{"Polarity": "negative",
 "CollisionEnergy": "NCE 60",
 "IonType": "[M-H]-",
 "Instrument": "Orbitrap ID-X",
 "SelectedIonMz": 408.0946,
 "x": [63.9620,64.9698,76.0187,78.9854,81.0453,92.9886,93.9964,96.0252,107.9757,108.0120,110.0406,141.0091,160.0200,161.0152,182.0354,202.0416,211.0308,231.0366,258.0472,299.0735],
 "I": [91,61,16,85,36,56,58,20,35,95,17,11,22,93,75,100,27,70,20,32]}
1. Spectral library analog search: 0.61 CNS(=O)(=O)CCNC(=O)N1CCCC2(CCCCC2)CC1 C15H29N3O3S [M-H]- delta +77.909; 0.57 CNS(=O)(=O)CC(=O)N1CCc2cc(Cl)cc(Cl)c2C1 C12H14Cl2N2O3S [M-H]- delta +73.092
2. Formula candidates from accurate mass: C17H17F2N5O3S (-0.3 ppm), C16H21F2NO7S (+2.9 ppm), C23H21ClNO2P (+5.0 ppm); 93 CHNOPSFCl formulas within 5 ppm
3. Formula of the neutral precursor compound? C17H17F2N5O3S
4. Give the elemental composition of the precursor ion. C17H16F2N5O3S-
5. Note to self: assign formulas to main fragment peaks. 108.0120 C2H6NO2S-; 78.9854 CH3O2S-; 63.9620 O2S-
6. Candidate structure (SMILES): CN1C(N)=NC(C)(c2cc(NC(=O)c3ccc(F)cn3)ccc2F)CS1(=O)=O
7. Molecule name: Verubecestat
